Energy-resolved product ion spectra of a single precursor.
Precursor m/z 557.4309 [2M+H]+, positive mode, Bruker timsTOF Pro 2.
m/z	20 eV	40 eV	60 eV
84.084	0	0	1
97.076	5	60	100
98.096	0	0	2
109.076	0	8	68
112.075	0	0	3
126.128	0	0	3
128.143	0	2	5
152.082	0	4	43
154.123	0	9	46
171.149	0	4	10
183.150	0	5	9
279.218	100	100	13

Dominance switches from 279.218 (C15H27N4O+) to 97.076 (C5H9N2+) across the collision energy range.
1. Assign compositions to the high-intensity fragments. 279.218 C15H27N4O+, 154.123 C9H16NO+, 152.082 C7H10N3O+, 109.076 C6H9N2+, 97.076 C5H9N2+
2. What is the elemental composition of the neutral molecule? C15H26N4O
3. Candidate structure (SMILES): Cc1n[nH]c(C)c1CNC(=O)N1CCC(C)CC(C)C1
